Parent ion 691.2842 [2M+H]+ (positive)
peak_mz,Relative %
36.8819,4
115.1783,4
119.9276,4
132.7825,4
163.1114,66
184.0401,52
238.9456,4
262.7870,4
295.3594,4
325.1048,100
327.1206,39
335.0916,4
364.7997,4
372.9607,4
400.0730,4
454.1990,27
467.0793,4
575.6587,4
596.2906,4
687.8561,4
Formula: C19H20FNO4
Precursor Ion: C38H41F2N2O8+
Fragments: 184.0401 C8H7FNO3+, 163.1114 C11H15O+
Name: 3-fluoro-4-{[1-(2-methoxyphenyl)-2-methylpropan-2-yl]carbamoyl}benzoic acid
Smiles: COc1ccccc1CC(C)(C)NC(=O)c1ccc(C(=O)O)cc1F
Instrument: Bruker timsTOF Pro 2
Collision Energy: 40 eV
Ccs: 250.8
